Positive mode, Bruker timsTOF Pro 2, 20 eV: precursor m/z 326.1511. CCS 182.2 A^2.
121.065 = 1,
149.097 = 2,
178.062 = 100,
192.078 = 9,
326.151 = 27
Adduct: [M+H]+
Formula: C18H19N3O3
Groups: ester; methoxy; benzene ring; pyridine; imidazole
Smiles: C(=O)(OC(C)Cc1ccccc1OC)c1cnc2c(c1)ncn2C
